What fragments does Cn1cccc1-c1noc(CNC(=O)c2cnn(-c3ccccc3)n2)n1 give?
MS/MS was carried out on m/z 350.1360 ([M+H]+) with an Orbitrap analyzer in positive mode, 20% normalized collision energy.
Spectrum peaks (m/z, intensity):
81.0570 <3> = C5H7N+; 122.0710 <100> = C6H8N3+; 163.0863 <3>; 172.0505 <36> = C9H6N3O+; 190.0610 <17> = C9H8N3O2+; 191.0814 <6>; 201.0770 <93> = C10H9N4O+; 229.0722 <14>; 304.1309 <10> = C16H14N7+; 332.1255 <4> = C17H14N7O+; 350.1362 <9> = C17H16N7O2+
